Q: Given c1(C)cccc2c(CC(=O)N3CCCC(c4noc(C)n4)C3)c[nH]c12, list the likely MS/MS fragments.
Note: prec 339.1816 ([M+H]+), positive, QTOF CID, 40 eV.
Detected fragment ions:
strong (>30%): 144.0812 168.1136
medium (5-30%): 126.1030 109.0763
weak (<5%): 139.0869 172.0763
CCS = 181.5
